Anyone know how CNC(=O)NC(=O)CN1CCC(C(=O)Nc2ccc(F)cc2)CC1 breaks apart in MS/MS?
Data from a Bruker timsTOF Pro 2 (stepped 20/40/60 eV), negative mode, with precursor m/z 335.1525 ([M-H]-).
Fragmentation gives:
110.038,6;110.040,16;110.048,5;139.086,3;233.106,12;233.110,6;278.132,100
